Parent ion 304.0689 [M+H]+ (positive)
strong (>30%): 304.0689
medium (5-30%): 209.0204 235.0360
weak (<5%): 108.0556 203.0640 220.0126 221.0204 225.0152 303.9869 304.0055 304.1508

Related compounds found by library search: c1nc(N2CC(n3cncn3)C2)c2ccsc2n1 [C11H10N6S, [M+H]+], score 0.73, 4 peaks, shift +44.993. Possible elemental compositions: C7H12F3N5O3S (+1.1 ppm), C13H13N5S2 (+1.3 ppm), C11H14ClN3O5 (-1.9 ppm), C18H7F2N3 (+2.7 ppm); 29 CHNOPSFCl formulas within 5 ppm. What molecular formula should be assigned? C13H13N5S2. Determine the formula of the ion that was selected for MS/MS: C13H14N5S2+. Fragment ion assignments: 235.0360 C11H11N2S2+, 209.0204 C9H9N2S2+. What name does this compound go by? 4-(methylsulfanyl)-2-[3-(2H-1,2,3-triazol-2-yl)azetidin-1-yl]-1,3-benzothiazole. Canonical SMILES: c1ccc2sc(N3CC(n4nccn4)C3)nc2c1SC. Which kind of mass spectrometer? Orbitrap ID-X. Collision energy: 20% (normalized).
